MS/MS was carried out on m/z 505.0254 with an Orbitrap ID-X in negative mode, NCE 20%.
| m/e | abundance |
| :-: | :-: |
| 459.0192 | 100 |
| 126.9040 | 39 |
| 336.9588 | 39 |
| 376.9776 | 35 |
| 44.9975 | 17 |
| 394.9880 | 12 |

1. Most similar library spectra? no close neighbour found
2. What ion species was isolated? [M+HCOO]-
3. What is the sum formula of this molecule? C20H17IN2O3
4. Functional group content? lactam; methoxy; aniline nitrogen; benzene ring; furan
5. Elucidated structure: c1cc(N2C(=O)c3cc(I)ccc3NC2c2ccc(C)o2)ccc1OC
